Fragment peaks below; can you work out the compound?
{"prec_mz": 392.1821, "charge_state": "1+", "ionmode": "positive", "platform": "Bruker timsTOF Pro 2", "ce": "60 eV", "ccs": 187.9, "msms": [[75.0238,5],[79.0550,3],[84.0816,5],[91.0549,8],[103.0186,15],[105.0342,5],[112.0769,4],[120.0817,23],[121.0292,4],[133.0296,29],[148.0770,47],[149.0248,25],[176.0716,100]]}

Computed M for [M+H]+: 392.1821 - 1.0073 = 391.1748
Note: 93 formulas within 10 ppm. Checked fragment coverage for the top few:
C18H31FNO3PS +0.5 ppm, 100%
C12H25N9O4S -0.5 ppm, 100%
C19H25N3O6 +1.2 ppm, 100%
C17H27F2N3O3S +1.8 ppm, 100%
C13H26N7O5P +3.9 ppm, 100%
Coverage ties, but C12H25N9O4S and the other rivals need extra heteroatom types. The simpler C19H25N3O6 is right (+1.2 ppm; RDBE 9).
Product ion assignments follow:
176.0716 C10H10NO2+, loss of C9H16N2O4
148.0770 C9H10NO+, loss of C10H16N2O5
133.0296 C8H5O2+, loss of C11H21N3O4
120.0817 C8H10N+, loss of C11H16N2O6
105.0342 C7H5O+, loss of C12H21N3O5; benzoyl
103.0186 C7H3O+, loss of C12H23N3O5
91.0549 C7H7+, loss of C12H19N3O6
84.0816 C5H10N+, loss of C14H16N2O6
75.0238 C6H3+, loss of C13H23N3O6
Correct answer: CC(=O)N(CC(=O)O)CC1CN(C(=O)c2cccc(C(=O)N(C)C)c2)CCO1 with formula C19H25N3O6
